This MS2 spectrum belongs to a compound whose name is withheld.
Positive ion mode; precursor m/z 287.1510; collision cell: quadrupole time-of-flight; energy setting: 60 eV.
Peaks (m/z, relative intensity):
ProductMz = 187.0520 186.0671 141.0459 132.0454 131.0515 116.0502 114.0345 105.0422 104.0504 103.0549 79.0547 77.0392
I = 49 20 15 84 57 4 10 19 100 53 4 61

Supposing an [M+H]+ ion, M works out to 287.1510 - 1.0073 = 286.1437 Da.
The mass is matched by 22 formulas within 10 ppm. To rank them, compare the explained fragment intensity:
C15H18N4O2 +2.6 ppm, 84%
C12H19FN4O3 -1.4 ppm, 72%
C8H15FN10O +8.0 ppm, 72%
C8H18N10S +0.2 ppm, 69%
C10H19ClN8 +5.6 ppm, 68%
Looks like C15H18N4O2 is the answer: fragments fit, +2.6 ppm, RDBE 9.
Peak-by-peak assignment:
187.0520 C10H7N2O2+, loss of C5H12N2
186.0671 C10H8N3O+, loss of C5H11NO
141.0459 C9H5N2+, loss of C6H14N2O2
79.0547 C6H7+, loss of C9H12N4O2
77.0392 C6H5+, loss of C9H14N4O2; phenyl
Substructures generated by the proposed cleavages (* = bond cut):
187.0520 *C(=O)c1cc(-c2ccccc2O)[nH]n1
141.0459 *c1cc(-c2ccccc2*)[nH]n1
79.0547 *c1ccccc1*
77.0392 *c1ccccc1*
Result: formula C15H18N4O2, SMILES CC1CN(C(=O)c2cc(-c3ccccc3O)[nH]n2)CCN1
